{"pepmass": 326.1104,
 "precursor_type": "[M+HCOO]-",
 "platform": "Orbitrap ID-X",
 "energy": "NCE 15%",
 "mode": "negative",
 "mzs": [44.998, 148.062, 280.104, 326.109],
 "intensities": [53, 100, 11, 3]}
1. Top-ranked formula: C11H15N5O4
2. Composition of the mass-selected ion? C12H16N5O6-
3. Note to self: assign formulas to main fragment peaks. 280.104 C11H14N5O4-, 148.062 C6H6N5-
4. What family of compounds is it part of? Purine nucleosides
5. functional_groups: alcohol, imidazole, pyrimidine
6. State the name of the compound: N6-Methyladenosine
7. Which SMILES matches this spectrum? CNc1ncnc2c1ncn2C1OC(CO)C(O)C1O
